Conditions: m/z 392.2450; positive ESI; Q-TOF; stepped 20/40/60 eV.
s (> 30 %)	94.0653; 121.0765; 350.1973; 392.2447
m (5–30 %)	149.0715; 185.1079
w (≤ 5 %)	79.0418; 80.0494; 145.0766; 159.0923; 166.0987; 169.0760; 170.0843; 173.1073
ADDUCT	[M+H]+
NEUTRAL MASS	391.2372
PRECURSOR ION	C23H30N5O+
FRAGMENTS	350.1973 C20H24N5O+, 185.1079 C12H13N2+, 170.0843 C11H10N2+, 149.0715 C8H9N2O+, 121.0765 C7H9N2+, 94.0653 C6H8N+, 80.0494 C5H6N+
NEUTRAL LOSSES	C3H6 (propene) to 350.1973
FORMULA	C23H29N5O
RDBE	12
GROUPS	amide; benzene ring; pyridine; piperidine; imidazole
SMILES	CC(C)n1c(C2CCCN(C(=O)c3ccnc(N(C)C)c3)C2)nc2ccccc21
